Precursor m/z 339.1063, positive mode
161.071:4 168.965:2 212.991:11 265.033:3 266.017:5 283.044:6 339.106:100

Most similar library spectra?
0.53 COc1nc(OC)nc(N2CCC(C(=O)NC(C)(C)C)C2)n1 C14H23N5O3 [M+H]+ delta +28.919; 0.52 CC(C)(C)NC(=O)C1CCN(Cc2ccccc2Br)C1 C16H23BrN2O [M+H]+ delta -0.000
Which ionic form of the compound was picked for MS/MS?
[M+H]+
Molecular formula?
C16H23BrN2O
Groups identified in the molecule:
secondary amine; tertiary amine; benzene ring; piperidine; aryl bromide
Suggested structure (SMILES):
CCOc1ccc(Br)cc1CNC1CN2CCC1CC2
Proper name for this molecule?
N-(5-bromo-2-ethoxybenzyl)-1-azabicyclo[2.2.2]octan-3-amine
MS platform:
Orbitrap ID-X
Energy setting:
NCE 20
